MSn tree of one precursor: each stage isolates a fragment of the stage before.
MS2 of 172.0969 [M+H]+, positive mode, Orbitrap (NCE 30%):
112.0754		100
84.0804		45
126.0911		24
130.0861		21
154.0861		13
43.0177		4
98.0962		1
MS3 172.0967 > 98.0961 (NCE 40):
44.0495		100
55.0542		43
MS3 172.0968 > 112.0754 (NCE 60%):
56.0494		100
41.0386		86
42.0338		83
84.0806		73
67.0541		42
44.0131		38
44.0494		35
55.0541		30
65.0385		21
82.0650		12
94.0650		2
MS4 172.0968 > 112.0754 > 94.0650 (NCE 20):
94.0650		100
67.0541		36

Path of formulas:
C8H14NO3+ -(C2H2O3)-> C6H12N+
C8H14NO3+ -(C2H4O2)-> C6H10NO+ -(H2O)-> C6H8N+
Question: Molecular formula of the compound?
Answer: C8H13NO3
Question: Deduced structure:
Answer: CC(=O)N1CCCC(C(=O)O)C1
